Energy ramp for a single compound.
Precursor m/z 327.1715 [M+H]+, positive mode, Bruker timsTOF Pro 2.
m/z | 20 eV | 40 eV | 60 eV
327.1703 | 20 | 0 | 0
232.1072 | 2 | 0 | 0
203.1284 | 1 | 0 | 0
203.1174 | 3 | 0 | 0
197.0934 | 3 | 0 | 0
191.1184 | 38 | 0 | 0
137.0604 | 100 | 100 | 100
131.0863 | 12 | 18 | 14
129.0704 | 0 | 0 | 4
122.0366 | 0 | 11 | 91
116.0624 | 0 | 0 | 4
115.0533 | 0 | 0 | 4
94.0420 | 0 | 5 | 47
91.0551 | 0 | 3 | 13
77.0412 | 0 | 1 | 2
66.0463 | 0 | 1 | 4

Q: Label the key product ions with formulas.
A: 191.1184 C11H15N2O+; 137.0604 C8H9O2+; 131.0863 C10H11+; 122.0366 C7H6O2+; 94.0420 C6H6O+; 91.0551 C7H7+
Q: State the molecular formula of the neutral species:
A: C19H22N2O3
Q: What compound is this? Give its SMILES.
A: COc1cc(CNC(=O)NC2(C)Cc3ccccc3C2)ccc1O
